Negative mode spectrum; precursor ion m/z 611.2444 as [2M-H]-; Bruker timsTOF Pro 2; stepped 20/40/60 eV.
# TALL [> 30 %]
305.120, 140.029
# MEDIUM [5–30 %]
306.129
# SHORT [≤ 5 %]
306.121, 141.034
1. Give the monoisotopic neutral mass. 306.1263
2. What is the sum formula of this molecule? C13H18N6OS
3. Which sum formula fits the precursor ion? C26H35N12O2S2-
4. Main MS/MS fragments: 305.120 C13H17N6OS-; 140.029 C5H6N3S-
5. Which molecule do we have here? 3-(5-cyclopropyl-1,3,4-thiadiazol-2-yl)-1-[1-(1,5-dimethyl-1H-pyrazol-4-yl)ethyl]urea
6. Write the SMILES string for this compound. Cc1c(C(C)NC(=O)Nc2nnc(C3CC3)s2)cnn1C
